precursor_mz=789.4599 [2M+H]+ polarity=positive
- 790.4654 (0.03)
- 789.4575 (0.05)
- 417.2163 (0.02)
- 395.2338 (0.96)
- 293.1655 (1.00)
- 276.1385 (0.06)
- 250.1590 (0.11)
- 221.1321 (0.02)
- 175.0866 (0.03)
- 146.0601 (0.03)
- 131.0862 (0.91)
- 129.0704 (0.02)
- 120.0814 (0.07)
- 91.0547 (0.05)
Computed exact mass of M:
394.2256
Identify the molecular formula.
C24H30N2O3
Which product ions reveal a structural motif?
91.0547 = benzyl/tropylium
Enter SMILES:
O=C(NCc1ccc(COC2CCOCC2)cc1)NCc1ccc(C2CC2)cc1
MS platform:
Bruker timsTOF Pro 2
Collision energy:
stepped 20/40/60 eV
CCS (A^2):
281.6
